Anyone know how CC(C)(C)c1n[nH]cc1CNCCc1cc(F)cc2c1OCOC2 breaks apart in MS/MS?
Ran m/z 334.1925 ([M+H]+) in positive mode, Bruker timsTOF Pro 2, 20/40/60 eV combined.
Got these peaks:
minor (0-5%): 83.061	109.076	121.076	123.061	198.093 | intermediate (5-30%): 95.061	151.056	168.082 | dominant (30-100%): 122.084	137.108
